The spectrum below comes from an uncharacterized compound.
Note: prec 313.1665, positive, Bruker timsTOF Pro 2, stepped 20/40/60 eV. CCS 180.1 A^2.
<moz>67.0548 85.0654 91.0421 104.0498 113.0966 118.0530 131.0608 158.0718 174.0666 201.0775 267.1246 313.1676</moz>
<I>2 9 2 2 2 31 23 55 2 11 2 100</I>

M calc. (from [M+H]+): 313.1665 - 1.0073 = 312.1592 Da
Elemental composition C17H20N4O2 (+1.9 ppm, RDBE 10), picked from 32 formulas within 10 ppm.
Reading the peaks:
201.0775 C10H9N4O+, loss of C7H12O
131.0608 C8H7N2+, loss of C9H14N2O2
118.0530 C7H6N2+, loss of C10H15N2O2
85.0654 C5H9O+, loss of C12H12N4O
Substructure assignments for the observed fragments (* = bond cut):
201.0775 *c1nc(Cn2cnc3ccccc32)no1
131.0608 *Cn1cnc2ccccc21
118.0530 *n1cnc2ccccc21
85.0654 *OC1(*)CCCC1
Result: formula C17H20N4O2, SMILES CCOC1(c2nc(Cn3cnc4ccccc43)no2)CCCC1
